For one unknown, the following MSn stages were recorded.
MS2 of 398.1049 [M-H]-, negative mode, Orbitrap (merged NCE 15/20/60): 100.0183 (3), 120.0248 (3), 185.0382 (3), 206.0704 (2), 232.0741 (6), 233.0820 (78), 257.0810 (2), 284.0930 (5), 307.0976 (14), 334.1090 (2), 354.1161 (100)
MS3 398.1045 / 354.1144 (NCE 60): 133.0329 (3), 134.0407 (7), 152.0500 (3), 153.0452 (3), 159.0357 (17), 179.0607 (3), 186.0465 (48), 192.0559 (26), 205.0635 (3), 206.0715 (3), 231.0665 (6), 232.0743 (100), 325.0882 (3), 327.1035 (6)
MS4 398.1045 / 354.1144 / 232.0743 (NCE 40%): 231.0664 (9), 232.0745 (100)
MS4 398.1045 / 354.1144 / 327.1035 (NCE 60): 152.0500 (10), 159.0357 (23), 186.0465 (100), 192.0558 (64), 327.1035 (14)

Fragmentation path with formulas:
C22H13FN5O2-, minus CO2 gives C21H13FN5-, minus CHN gives C20H12FN4-
formula: C22H14FN5O2
smiles: O=C(O)c1ccc(-c2cnc3ncc(Cc4ccc5ncccc5c4)n3n2)cc1F
